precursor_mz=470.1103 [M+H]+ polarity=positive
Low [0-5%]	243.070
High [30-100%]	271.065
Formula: C25H19N5OS2
Rdbe: 19
Smiles: CCC(Sc1nnc2c(n1)[nH]c1ccccc12)C(=O)N1c2ccccc2Sc2ccccc21
Name: inauhzin
Instrument: Orbitrap ID-X
Collision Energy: NCE 20
